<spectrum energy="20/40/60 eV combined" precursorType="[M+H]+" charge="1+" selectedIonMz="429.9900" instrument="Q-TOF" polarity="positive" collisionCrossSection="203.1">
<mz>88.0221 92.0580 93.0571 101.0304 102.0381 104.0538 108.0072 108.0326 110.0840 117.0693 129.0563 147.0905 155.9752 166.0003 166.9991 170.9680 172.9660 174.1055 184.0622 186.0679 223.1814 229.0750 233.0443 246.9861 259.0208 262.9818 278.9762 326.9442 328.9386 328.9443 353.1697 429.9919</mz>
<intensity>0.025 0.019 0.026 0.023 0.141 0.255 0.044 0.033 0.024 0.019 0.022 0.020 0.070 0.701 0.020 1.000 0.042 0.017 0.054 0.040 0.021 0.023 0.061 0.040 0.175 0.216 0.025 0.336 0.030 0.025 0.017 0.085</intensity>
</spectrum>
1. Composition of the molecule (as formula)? C15H16BrN3O3S2
2. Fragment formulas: 326.9442 C11H8BrN2O3S+; 262.9818 C11H8BrN2O+; 259.0208 C9H11N2O3S2+; 166.0003 C4H8NO2S2+; 155.9752 C5H2NO3S+; 108.0326 C5H4N2O+; 104.0538 C4H10NS+; 102.0381 C4H8NS+
3. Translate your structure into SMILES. O=C(Nc1ccc(Br)cc1)c1cc(S(=O)(=O)N2CCSCC2)c[nH]1
